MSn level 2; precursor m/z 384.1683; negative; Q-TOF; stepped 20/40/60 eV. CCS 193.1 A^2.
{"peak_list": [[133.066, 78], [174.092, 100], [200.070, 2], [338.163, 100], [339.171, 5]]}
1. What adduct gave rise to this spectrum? [M+HCOO]-
2. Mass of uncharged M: 339.1695
3. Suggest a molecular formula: C18H21N5O2
4. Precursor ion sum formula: C19H22N5O4-
5. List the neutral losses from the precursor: CH2O2 (formic acid from the adduct) to 338.163
6. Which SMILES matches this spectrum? Cc1c(C(C)NC(=O)NCc2nnc3n2CCC3)oc2ccccc12
7. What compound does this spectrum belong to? 1-[1-(3-methyl-1-benzofuran-2-yl)ethyl]-3-({5H,6H,7H-pyrrolo[2,1-c][1,2,4]triazol-3-yl}methyl)urea
